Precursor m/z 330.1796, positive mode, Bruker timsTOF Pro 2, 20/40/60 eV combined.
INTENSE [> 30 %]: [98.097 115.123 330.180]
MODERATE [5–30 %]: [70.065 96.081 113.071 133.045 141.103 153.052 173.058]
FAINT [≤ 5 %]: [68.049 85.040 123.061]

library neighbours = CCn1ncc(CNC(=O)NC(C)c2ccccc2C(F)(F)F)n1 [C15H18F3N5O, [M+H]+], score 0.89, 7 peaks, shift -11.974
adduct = [M+H]+
formula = C16H22F3N3O
fragments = 141.103 C7H13N2O+; 133.045 C9H6F+; 115.123 C6H15N2+; 98.097 C6H12N+; 70.065 C4H8N+
diagnostic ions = 70.065 = pyrrolinium (proline/pyrrolidine immonium)
smiles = FC(F)(F)Cc1ccccc1CNC(=O)NC1CCN(CC)C1
name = 3-(1-ethylpyrrolidin-3-yl)-1-{[2-(2,2,2-trifluoroethyl)phenyl]methyl}urea
